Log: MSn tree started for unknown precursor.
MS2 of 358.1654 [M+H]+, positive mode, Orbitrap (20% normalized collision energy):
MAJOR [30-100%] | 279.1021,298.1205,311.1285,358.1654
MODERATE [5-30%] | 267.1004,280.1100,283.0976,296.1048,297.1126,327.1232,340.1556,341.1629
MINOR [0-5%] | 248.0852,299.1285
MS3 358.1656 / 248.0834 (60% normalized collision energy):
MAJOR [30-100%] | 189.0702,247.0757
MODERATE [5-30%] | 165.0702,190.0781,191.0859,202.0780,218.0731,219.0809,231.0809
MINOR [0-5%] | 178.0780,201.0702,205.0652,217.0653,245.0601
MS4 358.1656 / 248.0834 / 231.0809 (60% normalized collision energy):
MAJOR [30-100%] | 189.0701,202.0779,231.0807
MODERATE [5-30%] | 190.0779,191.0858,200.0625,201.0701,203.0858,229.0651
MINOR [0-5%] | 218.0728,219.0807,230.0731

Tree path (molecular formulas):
C20H24NO5+, minus C3H12NO3 gives C17H12O2+, minus HO gives C17H11O+
1. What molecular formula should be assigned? C20H23NO5
2. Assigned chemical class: Alkaloids and derivatives / Aporphines
3. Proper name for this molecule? Rogersine beta-N-oxide
4. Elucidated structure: COc1cc2c(cc1O)CC1c3c(cc(OC)c(OC)c3-2)CC[N+]1(C)[O-]
